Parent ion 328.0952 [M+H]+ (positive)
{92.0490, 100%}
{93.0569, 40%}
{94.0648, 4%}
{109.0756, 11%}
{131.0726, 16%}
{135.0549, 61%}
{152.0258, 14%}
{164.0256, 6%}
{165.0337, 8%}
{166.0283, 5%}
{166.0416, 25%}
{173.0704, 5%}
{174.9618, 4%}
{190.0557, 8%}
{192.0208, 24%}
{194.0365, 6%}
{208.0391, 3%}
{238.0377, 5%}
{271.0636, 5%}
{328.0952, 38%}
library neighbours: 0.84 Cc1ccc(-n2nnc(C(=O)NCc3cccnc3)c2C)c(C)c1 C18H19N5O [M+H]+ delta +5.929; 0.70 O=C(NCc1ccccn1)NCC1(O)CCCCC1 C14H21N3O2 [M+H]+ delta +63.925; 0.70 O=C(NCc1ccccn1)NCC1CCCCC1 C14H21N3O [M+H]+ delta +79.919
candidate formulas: C16H14ClN5O (-2.3 ppm), C19H12F3NO (+2.5 ppm), C12H20F2NO3PS (+3.0 ppm); 36 CHNOPSFCl formulas within 5 ppm
formula: C16H14ClN5O
fragments: 135.0549 C7H7N2O+, 109.0756 C6H9N2+, 94.0648 C6H8N+, 93.0569 C6H7N+, 92.0490 C6H6N+
smiles: Cc1c(C(=O)NCc2cccnc2)nnn1-c1cccc(Cl)c1
instrument: Orbitrap ID-X
collision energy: 30% (normalized)
